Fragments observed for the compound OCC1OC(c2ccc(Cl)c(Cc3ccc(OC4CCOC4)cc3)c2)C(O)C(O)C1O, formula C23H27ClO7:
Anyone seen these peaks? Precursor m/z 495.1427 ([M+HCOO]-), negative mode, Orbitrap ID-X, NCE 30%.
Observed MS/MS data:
{"m_z": [44.998, 59.013, 329.093, 343.072, 357.089, 359.104, 371.104, 395.104],
 "relInt": [1.00, 0.07, 0.03, 0.02, 0.03, 0.08, 0.22, 0.03]}
